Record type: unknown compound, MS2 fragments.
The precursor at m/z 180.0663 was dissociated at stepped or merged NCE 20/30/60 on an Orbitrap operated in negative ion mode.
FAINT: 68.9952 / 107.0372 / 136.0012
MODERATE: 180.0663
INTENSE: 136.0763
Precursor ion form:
[M-H]-
Determine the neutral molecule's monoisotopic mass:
181.0739
Formula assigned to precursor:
C9H10NO3-
Q: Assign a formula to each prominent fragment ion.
136.0763 C8H10NO-, 107.0372 C6H5NO-
Annotate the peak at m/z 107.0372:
C6H5NO-
Mass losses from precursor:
CO2 (carbon dioxide) to 136.0763
So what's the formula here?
C9H11NO3
double_bond_equivalents:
5
Identify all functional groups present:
carboxylic acid; pyridine
Compound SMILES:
CCc1cc(C(=O)O)cn(C)c1=O
